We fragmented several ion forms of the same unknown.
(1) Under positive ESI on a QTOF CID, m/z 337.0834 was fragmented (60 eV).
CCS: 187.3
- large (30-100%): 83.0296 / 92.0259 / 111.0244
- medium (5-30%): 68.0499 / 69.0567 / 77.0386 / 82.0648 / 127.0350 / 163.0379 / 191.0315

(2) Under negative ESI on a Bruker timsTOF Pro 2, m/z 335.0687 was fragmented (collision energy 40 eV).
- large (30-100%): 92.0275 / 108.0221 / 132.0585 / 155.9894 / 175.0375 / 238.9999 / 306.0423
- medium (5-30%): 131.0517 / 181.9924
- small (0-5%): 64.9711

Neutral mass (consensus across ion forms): 336.0761 from 337.0834 as [M+H]+, 336.0760 from 335.0687 as [M-H]-
Which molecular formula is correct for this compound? C13H15F3N2O3S
Which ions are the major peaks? from the [M-H]- precursor, 306.0423 C12H11F3NO3S-; 238.9999 C8H6F3O3S-; 181.9924 C7H4NO3S-; 175.0375 C8H6F3O-; 155.9894 C9H2NS-
Any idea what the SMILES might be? O=S(=O)(NC1C2CNCC21)c1ccc(OCC(F)(F)F)cc1
So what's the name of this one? N-[(1R,5S,6R)-3-azabicyclo[3.1.0]hexan-6-yl]-4-(2,2,2-trifluoroethoxy)benzene-1-sulfonamide
